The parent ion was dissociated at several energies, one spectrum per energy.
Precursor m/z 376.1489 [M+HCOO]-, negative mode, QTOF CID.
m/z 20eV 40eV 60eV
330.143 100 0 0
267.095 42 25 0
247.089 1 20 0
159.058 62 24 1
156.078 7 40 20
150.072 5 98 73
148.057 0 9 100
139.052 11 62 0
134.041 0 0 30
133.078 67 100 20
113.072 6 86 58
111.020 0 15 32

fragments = 330.143 C15H19F3N3O2-, 267.095 C13H13F2N2O2-, 247.089 C13H12FN2O2-, 159.058 C6H8FN2O2-, 156.078 C6H10N3O2-, 150.072 C9H9FN-, 139.052 C6H7N2O2-, 134.041 C8H5FN-
formula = C15H20F3N3O2
smiles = CC(NC(=O)NCC(C)c1ccc(F)cc1F)C(=O)NCCF
